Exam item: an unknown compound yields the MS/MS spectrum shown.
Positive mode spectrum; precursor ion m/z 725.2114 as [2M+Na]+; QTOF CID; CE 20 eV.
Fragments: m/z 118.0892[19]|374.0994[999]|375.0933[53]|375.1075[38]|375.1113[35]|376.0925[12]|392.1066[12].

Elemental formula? C20H17NO5. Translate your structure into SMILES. CCc1ccc2oc(C(=O)NCc3ccc4c(c3)OCO4)cc(=O)c2c1. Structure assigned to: N-[(1,3-dioxaindan-5-yl)methyl]-6-ethyl-4-oxo-4H-chromene-2-carboxamide.
